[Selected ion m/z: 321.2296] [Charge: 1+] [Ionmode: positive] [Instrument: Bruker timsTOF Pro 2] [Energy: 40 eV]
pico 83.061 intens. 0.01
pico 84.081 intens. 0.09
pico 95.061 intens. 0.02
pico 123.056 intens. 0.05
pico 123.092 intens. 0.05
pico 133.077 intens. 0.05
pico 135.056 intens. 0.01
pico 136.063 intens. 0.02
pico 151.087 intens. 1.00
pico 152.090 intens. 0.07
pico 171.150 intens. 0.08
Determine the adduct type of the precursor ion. [M+H]+
What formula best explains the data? C17H28N4O2
Which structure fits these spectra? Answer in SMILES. Cc1n[nH]c(C(C)C)c1C(=O)N1CCC(N2CCOCC2)C1C
Which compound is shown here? 4-[(2R,3R)-2-methyl-1-[3-methyl-5-(propan-2-yl)-1H-pyrazole-4-carbonyl]pyrrolidin-3-yl]morpholine
